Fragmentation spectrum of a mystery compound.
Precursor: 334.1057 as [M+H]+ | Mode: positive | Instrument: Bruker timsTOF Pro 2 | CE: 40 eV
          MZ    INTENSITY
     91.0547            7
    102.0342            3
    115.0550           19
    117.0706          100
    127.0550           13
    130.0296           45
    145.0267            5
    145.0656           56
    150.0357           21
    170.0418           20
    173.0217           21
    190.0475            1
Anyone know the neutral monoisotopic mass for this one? 333.0977
What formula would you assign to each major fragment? 173.0217 C8H4F3O+; 145.0267 C7H4F3+; 91.0547 C7H7+
Empirical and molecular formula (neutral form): C18H14F3NO2
Please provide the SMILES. O=C(NCCc1cc2ccccc2o1)c1ccccc1C(F)(F)F
Putative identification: N-[2-(1-benzofuran-2-yl)ethyl]-2-(trifluoromethyl)benzamide
